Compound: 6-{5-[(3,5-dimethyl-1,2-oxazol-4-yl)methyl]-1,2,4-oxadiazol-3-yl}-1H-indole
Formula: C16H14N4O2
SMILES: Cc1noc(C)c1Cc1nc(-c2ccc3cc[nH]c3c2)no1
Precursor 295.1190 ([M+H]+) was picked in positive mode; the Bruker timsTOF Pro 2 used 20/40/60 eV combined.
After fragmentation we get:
68.0504:3.1[C4H6N+] 89.0394:10.4 104.0505:21.9 110.0609:56.2[C6H8NO+] 116.0504:22.1[C8H6N+] 117.0582:52.7[C8H7N+] 129.0454:16.3 131.0612:10.9 138.0559:8.6 156.0566:82.7[C9H6N3+] 158.0722:100.0[C9H8N3+] 184.0519:12.4[C10H6N3O+] 295.1197:15.4[C16H15N4O2+]
